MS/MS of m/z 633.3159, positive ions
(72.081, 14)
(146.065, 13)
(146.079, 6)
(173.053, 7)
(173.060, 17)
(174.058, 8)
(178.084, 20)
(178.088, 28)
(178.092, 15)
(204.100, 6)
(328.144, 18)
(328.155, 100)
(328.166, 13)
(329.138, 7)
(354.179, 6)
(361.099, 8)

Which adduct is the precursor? [2M+Na]+
Give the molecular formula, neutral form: C17H23NO4
Assigned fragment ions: 178.088 C10H12NO2+; 174.058 C10H8NO2+; 72.081 C4H10N+
How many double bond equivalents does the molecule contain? 7
SMILES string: Cc1ccccc1CC(=O)N(CCC(=O)O)C1CCOCC1
Instrument: Bruker timsTOF Pro 2
Which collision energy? 60 eV
Collision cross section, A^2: 242.0
